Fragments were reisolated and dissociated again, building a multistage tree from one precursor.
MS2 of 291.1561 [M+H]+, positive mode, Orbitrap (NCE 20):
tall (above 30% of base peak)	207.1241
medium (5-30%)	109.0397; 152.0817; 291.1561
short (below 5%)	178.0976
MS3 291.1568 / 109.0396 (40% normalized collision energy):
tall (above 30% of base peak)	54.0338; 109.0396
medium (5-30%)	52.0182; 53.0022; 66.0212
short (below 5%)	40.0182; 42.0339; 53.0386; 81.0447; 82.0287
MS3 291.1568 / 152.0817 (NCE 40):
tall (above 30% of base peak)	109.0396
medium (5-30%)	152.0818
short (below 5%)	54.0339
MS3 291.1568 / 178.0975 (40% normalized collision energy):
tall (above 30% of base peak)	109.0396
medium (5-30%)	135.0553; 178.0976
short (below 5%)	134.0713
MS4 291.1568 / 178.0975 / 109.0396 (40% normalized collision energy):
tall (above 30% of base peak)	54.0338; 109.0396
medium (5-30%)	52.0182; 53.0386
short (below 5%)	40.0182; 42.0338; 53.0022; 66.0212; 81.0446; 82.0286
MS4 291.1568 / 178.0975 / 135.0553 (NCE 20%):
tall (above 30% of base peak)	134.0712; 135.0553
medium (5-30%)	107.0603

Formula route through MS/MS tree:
C13H19N6O2+, minus C8H14N4O gives C5H5N2O+
C13H19N6O2+, minus C6H9N3O gives C7H10N3O+
C13H19N6O2+, minus C4H7N3O gives C9H12N3O+, minus C4H7N gives C5H5N2O+
C13H19N6O2+, minus C4H7N3O gives C9H12N3O+, minus C2H5N gives C7H7N2O+
1. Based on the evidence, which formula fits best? C13H18N6O2
2. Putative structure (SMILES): n1oc(C)nc1CN1CCN(C(=O)c2ccnn2C)CC1
